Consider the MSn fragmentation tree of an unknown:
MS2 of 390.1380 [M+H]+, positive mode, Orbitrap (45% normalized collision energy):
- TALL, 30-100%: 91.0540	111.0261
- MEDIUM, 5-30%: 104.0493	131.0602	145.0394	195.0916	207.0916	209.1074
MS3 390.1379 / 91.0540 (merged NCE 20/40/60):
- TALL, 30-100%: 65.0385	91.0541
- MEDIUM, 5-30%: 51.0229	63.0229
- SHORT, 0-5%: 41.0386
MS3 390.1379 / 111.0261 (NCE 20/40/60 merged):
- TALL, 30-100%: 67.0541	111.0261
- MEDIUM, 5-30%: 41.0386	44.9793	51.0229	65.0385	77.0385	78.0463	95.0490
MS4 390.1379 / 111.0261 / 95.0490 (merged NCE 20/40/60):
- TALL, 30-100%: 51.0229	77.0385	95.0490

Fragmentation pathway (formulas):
C21H20N5OS+, minus C14H13N5OS gives C7H7+
C21H20N5OS+, minus C15H13N5O gives C6H7S+
1. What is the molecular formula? C21H19N5OS
2. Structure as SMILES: O=C(NCCc1cccs1)c1nnn(Cc2ccccc2)c1-c1ccncc1
